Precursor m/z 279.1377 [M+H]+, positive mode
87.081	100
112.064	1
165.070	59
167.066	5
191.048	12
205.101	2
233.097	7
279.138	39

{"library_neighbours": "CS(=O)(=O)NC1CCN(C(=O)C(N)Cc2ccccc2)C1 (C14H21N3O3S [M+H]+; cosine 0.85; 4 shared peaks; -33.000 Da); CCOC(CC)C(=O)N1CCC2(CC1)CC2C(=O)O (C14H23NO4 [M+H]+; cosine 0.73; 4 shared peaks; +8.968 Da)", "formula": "C11H22N2O4S", "fragments": "233.097 C9H17N2O3S+, 191.048 C6H11N2O3S+, 165.070 C5H13N2O2S+, 87.081 C5H11O+", "groups": "amide, sulfonamide, piperazine", "smiles": "CCOC(CC)C(=O)N1CCN(S(C)(=O)=O)CC1", "instrument": "Bruker timsTOF Pro 2", "collision_energy": "20 eV", "ccs": "156.0"}
